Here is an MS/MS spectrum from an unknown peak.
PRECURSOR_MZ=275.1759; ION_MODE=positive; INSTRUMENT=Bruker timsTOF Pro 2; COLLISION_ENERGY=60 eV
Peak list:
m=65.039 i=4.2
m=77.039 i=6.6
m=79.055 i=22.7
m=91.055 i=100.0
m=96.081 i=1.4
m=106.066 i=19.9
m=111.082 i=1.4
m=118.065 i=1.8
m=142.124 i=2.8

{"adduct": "[M+H]+", "neutral_mass": "274.1681", "precursor_ion": "C16H23N2O2+", "fragments": "106.066 C7H8N+; 91.055 C7H7+; 79.055 C6H7+; 77.039 C6H5+; 65.039 C5H5+", "diagnostic_ions": "91.055 = benzyl/tropylium; 77.039 = phenyl", "formula": "C16H22N2O2", "rdbe": "7", "groups": "amide; primary amine; benzene ring; piperidine", "smiles": "NC(C(=O)N1CCC2OCCCC2C1)c1ccccc1", "name": "2-amino-1-{octahydro-2H-pyrano[3,2-c]pyridin-6-yl}-2-phenylethan-1-one"}
